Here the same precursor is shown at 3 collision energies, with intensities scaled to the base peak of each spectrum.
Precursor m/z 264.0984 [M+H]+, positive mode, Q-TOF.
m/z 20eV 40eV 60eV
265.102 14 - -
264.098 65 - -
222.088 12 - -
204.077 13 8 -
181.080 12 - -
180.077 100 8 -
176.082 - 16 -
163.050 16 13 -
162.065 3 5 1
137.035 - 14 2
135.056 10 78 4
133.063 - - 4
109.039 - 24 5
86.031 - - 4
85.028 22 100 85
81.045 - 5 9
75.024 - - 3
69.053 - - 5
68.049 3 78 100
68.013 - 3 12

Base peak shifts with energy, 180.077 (C8H10N3O2+) first, then 68.049 (C4H6N+) at the top of the ramp.
Question: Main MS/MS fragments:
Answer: 222.088 C10H12N3O3+, 204.077 C10H10N3O2+, 180.077 C8H10N3O2+, 176.082 C9H10N3O+, 163.050 C8H7N2O2+, 137.035 C6H5N2O2+, 135.056 C7H7N2O+, 109.039 C5H5N2O+
Question: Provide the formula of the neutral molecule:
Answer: C12H13N3O4
Question: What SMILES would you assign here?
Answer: O=C1CC(NC(=O)c2cc(=O)[nH]c(C3CC3)n2)CO1
Question: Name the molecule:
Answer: 2-cyclopropyl-6-oxo-N-[(3S)-5-oxooxolan-3-yl]-1,6-dihydropyrimidine-4-carboxamide
